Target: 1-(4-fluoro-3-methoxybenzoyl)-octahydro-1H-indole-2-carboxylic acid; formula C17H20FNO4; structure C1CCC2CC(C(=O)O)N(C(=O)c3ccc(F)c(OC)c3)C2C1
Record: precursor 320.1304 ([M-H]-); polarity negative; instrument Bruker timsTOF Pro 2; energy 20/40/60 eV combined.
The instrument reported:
89.0025	45	C6HO-
90.0101	49	C6H2O-
110.0166	388
125.0402	222
178.0315	44	C9H5FNO2-
260.1094	768	C15H15FNO2-
276.1401	209	C16H19FNO2-
320.1301	999	C17H19FNO4-
CCS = 172.6
